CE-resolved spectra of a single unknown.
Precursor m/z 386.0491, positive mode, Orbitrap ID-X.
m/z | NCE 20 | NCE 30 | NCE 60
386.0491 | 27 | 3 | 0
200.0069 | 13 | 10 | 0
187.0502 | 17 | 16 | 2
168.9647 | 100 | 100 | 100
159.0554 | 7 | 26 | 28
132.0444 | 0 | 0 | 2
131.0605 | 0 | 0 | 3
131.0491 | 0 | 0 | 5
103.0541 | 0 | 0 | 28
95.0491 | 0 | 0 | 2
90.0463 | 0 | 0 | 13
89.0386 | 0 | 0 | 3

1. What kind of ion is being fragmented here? [M+H]+
2. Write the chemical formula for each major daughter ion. 200.0069 C8H11BrN+; 187.0502 C10H7N2O2+; 168.9647 C7H6Br+; 159.0554 C9H7N2O+; 103.0541 C8H7+; 90.0463 C7H6+
3. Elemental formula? C18H16BrN3O2
4. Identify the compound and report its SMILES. CN(Cc1ccccc1Br)C(=O)Cc1n[nH]c(=O)c2ccccc12
